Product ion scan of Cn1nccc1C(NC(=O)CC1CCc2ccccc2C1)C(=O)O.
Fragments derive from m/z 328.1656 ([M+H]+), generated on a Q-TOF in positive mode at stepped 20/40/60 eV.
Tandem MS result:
83.061/0.14(C4H7N2+)  95.061/0.78(C5H7N2+)  128.062/0.04(C10H8+)  129.070/0.28(C10H9+)  173.097/0.03(C12H13O+)  284.176/1.00(C17H22N3O+)
